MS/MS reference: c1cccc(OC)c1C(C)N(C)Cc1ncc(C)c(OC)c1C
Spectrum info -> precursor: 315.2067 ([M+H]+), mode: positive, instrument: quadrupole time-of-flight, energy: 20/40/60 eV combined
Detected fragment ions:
Large [over 30%] at m/z 105.0705 [C8H9+], 135.0812 [C9H11O+], 181.1346 [C10H17N2O+].
Medium [5 to 30%] at m/z 77.0393 [C6H5+], 79.0548 [C6H7+], 93.0703 [C7H9+], 103.0550 [C8H7+], 120.0575 [C8H8O+], 120.0814 [C8H10N+], 150.0922 [C9H12NO+], 315.2076 [C19H27N2O2+].
Small [up to 5%] at m/z 91.0546 [C7H7+].
